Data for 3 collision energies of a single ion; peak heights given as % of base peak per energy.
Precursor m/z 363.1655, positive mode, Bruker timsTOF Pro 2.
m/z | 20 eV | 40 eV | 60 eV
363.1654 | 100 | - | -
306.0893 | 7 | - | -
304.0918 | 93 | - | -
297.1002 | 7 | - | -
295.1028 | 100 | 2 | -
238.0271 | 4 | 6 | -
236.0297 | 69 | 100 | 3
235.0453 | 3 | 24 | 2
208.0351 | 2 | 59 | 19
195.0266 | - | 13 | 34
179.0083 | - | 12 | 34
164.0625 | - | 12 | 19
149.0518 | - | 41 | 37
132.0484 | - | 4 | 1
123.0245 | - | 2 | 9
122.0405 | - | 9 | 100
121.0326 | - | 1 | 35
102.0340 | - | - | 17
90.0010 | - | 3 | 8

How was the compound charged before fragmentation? [M+H]+
Interpreted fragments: 304.0918 C15H15FN3OS+, 295.1028 C13H16FN4OS+, 236.0297 C10H7FN3OS+, 235.0453 C10H8FN4S+, 208.0351 C9H7FN3S+, 179.0083 C8H4FN2S+, 164.0625 C8H7FN3+
Formula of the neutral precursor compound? C18H23FN4OS
Annotated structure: CC(C)NC(=O)CSc1nnc(-c2ccccc2F)n1C1CCCC1
